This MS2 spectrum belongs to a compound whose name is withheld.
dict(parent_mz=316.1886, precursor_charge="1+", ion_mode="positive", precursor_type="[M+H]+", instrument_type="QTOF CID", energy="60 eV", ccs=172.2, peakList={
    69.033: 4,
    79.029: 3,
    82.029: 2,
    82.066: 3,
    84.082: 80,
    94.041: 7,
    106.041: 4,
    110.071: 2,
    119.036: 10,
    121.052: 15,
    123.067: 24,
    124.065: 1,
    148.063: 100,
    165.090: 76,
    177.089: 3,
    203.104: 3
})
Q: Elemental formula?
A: C15H21N7O
Q: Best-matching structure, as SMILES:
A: Cn1ncc2c(N)nc(NC3CCN(C(=O)C4CC4)CC3)nc21
Q: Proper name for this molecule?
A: N6-(1-cyclopropanecarbonylpiperidin-4-yl)-1-methyl-1H-pyrazolo[3,4-d]pyrimidine-4,6-diamine
